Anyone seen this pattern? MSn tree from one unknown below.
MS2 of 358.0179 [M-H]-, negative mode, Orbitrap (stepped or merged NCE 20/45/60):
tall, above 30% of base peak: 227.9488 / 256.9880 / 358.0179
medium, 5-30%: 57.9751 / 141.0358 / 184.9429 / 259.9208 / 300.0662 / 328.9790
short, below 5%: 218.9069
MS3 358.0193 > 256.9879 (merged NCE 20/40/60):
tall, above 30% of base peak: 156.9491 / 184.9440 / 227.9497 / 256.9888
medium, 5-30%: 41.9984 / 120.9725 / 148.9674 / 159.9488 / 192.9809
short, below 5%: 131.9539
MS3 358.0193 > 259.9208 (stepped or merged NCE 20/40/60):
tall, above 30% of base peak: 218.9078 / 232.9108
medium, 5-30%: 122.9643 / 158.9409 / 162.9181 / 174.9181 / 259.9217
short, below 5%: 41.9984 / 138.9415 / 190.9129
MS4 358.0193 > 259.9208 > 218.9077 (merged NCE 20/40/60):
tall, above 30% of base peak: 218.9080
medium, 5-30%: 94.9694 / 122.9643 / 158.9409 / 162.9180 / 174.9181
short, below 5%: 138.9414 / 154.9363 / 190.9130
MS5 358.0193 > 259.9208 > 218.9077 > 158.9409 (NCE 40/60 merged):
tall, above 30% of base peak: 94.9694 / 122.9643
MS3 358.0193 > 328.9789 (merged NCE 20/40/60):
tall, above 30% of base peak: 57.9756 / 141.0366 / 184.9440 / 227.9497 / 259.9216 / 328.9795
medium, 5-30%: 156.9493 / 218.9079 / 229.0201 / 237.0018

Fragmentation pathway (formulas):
C14H14Cl2N3O2S- -(C2H5)-> C12H9Cl2N3O2S-
Formula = C14H15Cl2N3O2S
Smiles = CCOc1c(Cl)cc(C(=O)Nc2nnc(C(C)C)s2)cc1Cl
Name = 3,5-dichloro-4-ethoxy-N-(5-isopropyl-1,3,4-thiadiazol-2-yl)benzamide
